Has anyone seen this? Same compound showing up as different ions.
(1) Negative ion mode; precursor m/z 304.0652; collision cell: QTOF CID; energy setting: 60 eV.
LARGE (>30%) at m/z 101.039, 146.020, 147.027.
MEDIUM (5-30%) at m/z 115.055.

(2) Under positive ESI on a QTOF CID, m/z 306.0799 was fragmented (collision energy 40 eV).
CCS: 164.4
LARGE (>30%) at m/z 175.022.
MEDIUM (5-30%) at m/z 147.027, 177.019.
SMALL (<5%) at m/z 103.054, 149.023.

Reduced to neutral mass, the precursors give 305.0725 from 304.0652 as [M-H]-; 305.0726 from 306.0799 as [M+H]+.
Formula	C15H15NO4S
Fragments	from the [M-H]- precursor, 147.027 C9H7S-, 146.020 C9H6S-
Name	4-(3-methyl-1-benzothiophene-2-carbonyl)morpholine-2-carboxylic acid
Smiles	Cc1c(C(=O)N2CCOC(C(=O)O)C2)sc2ccccc12
